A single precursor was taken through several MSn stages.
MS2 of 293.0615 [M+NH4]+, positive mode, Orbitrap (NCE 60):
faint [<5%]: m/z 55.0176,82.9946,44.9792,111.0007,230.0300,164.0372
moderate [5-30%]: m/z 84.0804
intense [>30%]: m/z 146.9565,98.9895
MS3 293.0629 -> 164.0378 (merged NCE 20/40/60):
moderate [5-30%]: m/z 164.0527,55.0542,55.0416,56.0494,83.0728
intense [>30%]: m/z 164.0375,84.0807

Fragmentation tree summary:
C10H17N2O4S2+ -(C5H7NOS)-> C5H10NO3S+
Formula	C10H13NO4S2
Smiles	O=C(O)C1CCCCN1S(=O)(=O)c1cccs1
